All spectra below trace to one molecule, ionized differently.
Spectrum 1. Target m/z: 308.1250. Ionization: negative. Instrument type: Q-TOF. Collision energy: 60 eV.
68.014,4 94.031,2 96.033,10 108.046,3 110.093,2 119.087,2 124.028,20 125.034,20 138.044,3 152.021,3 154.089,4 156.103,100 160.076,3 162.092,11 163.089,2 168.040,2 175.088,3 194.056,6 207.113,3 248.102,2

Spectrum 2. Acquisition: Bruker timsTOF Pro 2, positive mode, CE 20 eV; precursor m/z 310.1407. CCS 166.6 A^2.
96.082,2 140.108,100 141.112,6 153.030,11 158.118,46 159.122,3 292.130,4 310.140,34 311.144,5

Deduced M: 309.1323 from 308.1250 as [M-H]-, 309.1334 from 310.1407 as [M+H]+.
1. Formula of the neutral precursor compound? C14H19N3O5
2. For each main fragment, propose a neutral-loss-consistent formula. from the [M-H]- precursor, 156.103 C8H14NO2-; 125.034 C5H5N2O2-; 124.028 C5H4N2O2-; 96.033 C4H4N2O-; 68.014 C3H2NO-
3. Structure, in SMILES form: Cn1c(=O)[nH]cc(C(=O)N2CCCC(CCC(=O)O)C2)c1=O
4. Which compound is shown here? 3-[1-(3-methyl-2,4-dioxo-1,2,3,4-tetrahydropyrimidine-5-carbonyl)piperidin-3-yl]propanoic acid
